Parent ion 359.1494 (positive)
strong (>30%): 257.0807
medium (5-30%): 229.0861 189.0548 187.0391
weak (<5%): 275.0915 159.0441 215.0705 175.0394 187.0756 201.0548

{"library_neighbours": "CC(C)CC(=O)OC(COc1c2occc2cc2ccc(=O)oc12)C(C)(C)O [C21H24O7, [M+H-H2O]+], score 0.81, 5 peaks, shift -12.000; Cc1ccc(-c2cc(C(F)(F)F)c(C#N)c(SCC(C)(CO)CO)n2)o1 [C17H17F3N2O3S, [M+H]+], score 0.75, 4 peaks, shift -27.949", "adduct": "[M+H]+", "candidate_formulas": "C11H16F2N10O2 (-1.3 ppm), C20H22O6 (+1.4 ppm), C13H28ClFN4S2 (-1.9 ppm), C15H29Cl2FN2S (+2.4 ppm); 38 CHNOPSFCl formulas within 5 ppm", "formula": "C20H22O6", "class": "Phenylpropanoids and polyketides / Coumarins and derivatives", "groups": "ester; methoxy; benzene ring", "smiles": "C1(=C)COC(c2c(OC)ccc3ccc(=O)oc23)C1OC(=O)CC(C)C", "instrument": "Orbitrap ID-X", "collision_energy": "NCE 20"}
